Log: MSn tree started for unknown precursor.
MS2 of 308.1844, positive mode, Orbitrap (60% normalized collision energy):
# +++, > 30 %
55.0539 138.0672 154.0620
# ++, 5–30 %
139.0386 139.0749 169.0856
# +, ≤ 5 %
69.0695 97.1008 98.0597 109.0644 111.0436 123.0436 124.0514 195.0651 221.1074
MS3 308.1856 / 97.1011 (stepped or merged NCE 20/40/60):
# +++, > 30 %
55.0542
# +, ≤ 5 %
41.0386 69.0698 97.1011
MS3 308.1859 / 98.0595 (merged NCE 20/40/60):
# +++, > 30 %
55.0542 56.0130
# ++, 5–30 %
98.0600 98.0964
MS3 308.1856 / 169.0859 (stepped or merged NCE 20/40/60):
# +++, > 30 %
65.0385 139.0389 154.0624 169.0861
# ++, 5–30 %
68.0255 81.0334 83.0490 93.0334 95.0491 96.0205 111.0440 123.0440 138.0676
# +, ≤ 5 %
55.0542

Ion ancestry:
C17H26NO4+, minus C10H13NO4 gives C7H13+
C17H26NO4+, minus C12H18O3 gives C5H8NO+
C17H26NO4+, minus C8H13NO gives C9H13O3+
{"adduct": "[M+H]+", "formula": "C17H25NO4", "smiles": "c1(C(=O)NC2CCC(C)CC2)cc(OC)c(OC)c(OC)c1"}
